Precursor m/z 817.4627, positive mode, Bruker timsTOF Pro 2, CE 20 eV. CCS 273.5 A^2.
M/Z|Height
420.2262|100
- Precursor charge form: [2M+Na]+
- What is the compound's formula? C23H31N3O3
